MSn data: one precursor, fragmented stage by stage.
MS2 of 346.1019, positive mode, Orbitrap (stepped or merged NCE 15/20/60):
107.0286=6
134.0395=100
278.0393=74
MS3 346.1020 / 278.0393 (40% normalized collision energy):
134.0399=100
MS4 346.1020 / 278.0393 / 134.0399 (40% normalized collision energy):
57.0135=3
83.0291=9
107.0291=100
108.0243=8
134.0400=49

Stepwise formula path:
C17H17FN3O2S+, minus C5H8 gives C12H9FN3O2S+, minus C4H4N2O2S gives C8H5FN+
Q: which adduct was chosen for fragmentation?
[M+H]+
Chemical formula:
C17H16FN3O2S
Predicted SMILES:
N#Cc1ccc(F)c(CSc2nc(O)cc(=O)n2C2CCCC2)c1
